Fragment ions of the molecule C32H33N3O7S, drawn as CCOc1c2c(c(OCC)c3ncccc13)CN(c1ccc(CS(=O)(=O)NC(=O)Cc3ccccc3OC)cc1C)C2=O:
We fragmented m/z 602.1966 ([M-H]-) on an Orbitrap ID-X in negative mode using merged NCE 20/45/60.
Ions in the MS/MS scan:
LARGE (above 30% of base peak): m/z 602.195
MEDIUM (5-30%): m/z 78.973, 164.072, 480.155
SMALL (below 5%): m/z 41.998, 77.965, 105.960, 106.042, 303.076
